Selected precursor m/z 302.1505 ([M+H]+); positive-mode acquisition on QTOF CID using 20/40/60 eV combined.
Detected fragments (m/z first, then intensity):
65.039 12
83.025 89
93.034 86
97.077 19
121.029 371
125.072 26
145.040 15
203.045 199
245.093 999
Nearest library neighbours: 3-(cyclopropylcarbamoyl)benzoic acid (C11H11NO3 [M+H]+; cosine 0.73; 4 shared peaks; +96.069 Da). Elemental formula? C16H19N3O3. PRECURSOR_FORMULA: C16H20N3O3+. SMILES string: CC(C)c1noc(COc2ccc(C(=O)NC3CC3)cc2)n1.
